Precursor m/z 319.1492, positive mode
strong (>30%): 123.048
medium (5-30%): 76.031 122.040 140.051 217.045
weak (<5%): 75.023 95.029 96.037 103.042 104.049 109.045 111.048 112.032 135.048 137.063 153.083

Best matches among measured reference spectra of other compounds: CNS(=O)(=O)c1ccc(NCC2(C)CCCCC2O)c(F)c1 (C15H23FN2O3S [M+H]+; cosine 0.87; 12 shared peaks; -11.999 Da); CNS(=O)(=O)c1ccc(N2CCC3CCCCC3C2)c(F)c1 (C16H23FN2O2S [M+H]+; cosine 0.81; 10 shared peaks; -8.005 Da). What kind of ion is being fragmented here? [M+H]+. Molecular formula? C14H23FN2O3S. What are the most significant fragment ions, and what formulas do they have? 217.045 C8H10FN2O2S+; 122.040 C7H5FN+; 76.031 C6H4+. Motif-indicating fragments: 109.045 = fluorobenzyl. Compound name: 3-fluoro-4-[(2-methoxy-3,3-dimethylbutyl)amino]-N-methylbenzene-1-sulfonamide. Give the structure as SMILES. CNS(=O)(=O)c1ccc(NCC(OC)C(C)(C)C)c(F)c1. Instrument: Bruker timsTOF Pro 2. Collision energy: 60 eV. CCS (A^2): 178.2.
